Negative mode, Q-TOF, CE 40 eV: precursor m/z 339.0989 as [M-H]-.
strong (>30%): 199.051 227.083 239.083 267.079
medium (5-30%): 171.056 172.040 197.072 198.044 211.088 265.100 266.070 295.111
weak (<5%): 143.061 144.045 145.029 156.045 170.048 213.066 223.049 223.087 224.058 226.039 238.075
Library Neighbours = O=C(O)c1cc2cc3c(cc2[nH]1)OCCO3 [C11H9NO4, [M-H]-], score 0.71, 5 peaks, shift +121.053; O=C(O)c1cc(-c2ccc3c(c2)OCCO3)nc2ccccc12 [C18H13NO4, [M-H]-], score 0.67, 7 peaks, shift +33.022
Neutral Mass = 340.1059
Formula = C18H16N2O5
Fragments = 295.111 C17H15N2O3-, 267.079 C15H11N2O3-, 266.070 C15H10N2O3-, 239.083 C14H11N2O2-, 227.083 C13H11N2O2-, 199.051 C11H7N2O2-, 198.044 C11H6N2O2-, 171.056 C10H7N2O-
Smiles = O=C(O)C1CC1C(=O)Nc1cccc(-c2ccc3c(c2)OCCO3)n1
